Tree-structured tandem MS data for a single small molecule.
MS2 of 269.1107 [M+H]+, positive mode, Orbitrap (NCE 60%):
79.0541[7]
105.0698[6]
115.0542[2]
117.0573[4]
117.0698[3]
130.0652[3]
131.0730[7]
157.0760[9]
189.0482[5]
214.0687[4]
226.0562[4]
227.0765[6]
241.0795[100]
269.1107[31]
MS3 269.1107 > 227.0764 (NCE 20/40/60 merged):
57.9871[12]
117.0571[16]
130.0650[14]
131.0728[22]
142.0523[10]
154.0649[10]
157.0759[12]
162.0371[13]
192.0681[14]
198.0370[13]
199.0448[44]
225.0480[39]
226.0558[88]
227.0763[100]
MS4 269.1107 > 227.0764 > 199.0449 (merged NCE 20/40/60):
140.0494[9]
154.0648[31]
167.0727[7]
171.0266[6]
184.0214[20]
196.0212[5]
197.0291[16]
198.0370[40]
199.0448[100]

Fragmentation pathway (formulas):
C16H17N2S+ -(C2H4N)-> C14H13NS+ -(C2H4)-> C12H9NS+
{"formula": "C16H16N2S", "name": "Pifithrin-Beta", "smiles": "Cc1ccc(-c2cn3c4c(sc3n2)CCCC4)cc1"}
